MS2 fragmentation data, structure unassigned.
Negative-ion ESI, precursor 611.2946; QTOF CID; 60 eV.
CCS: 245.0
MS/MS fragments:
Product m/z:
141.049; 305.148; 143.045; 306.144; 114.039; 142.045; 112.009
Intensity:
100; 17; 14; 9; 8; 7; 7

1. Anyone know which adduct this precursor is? [2M-H]-
2. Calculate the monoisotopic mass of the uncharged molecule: 306.1514
3. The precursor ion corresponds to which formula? C30H43N8O2S2-
4. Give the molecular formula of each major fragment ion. 142.045 C5H8N3S-, 141.049 C6H9N2S-, 114.039 C5H8NS-
5. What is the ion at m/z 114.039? C5H8NS-
6. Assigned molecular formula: C15H22N4OS
7. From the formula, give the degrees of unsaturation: 7
8. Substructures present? nitrile, urea, thiazole
9. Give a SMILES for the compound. CCc1nc(NC(=O)NCC2CCC(C#N)CC2)sc1C
